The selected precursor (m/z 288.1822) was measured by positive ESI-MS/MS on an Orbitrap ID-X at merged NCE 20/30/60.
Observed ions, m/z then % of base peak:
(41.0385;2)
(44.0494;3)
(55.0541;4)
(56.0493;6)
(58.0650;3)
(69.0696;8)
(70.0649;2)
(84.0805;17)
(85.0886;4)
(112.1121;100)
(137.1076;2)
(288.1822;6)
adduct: [M+H]+
neutral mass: 287.1746
precursor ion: C15H22N5O+
fragments: 112.1121 C7H14N+, 84.0805 C5H10N+, 69.0696 C5H9+
diagnostic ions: 84.0805 = tetrahydropyridinium (piperidine type)
formula: C15H21N5O
rdbe: 8
groups: alcohol; tertiary amine; pyridine; piperidine
smiles: C1CCCN(CCn2cc(-c3cccc(CO)n3)nn2)C1
